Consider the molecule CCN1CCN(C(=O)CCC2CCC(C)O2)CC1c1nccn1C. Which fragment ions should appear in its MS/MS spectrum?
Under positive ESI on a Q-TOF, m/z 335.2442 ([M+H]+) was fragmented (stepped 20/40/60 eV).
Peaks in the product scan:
HIGH (30-100%): 83.061 [C4H7N2+]	113.108 [C6H13N2+]	253.192 [C14H25N2O2+]	335.245 [C18H31N4O2+]. MID (5-30%): 81.070 [C6H9+]	84.081 [C5H10N+]	95.086 [C7H11+]	97.077 [C5H9N2+]	112.100 [C6H12N2+]	123.081 [C8H11O+]	141.092 [C8H13O2+]	235.181 [C14H23N2O+]. LOW (0-5%): 79.055 [C6H7+]	85.029 [C4H5O2+]	99.081 [C6H11O+]	111.093 [C6H11N2+].
CCS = 175.5
